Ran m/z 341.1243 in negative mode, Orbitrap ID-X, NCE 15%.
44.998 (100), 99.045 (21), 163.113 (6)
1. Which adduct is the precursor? [M+HCOO]-
2. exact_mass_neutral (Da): 296.1260
3. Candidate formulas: C15H20O6 (+0.4 ppm), C13H22F2O3S (+1.1 ppm), C8H20N6O4S (-1.9 ppm), C14H15F3N4 (+4.1 ppm), C16H21FO2S (+5.0 ppm); 17 CHNOPSFCl formulas within 5 ppm
4. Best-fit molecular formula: C15H20O6
5. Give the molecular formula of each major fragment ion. 163.113 C11H15O-, 99.045 C5H7O2-, 44.998 CHO2-
6. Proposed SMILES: CC=C(C)C(=O)OC1C=CC(=O)OC1C=CC(O)C(C)O
7. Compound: Phomopsolide B
8. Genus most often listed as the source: Phomopsis
